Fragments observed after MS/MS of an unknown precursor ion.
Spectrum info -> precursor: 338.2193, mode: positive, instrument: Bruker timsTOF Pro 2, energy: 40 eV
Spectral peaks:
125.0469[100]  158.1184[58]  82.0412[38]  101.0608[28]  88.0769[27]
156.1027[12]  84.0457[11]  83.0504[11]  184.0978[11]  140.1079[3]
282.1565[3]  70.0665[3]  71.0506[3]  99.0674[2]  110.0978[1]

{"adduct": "[M+H]+", "neutral_mass": "337.2114", "fragments": "158.1184 C8H16NO2+, 125.0469 C4H5N4O+, 101.0608 C5H9O2+, 88.0769 C4H10NO+, 82.0412 C3H4N3+", "formula": "C16H27N5O3", "smiles": "CC1CN(C(=O)NCc2ncnn2C(C)(C)C)CC2(CCOC2)O1"}
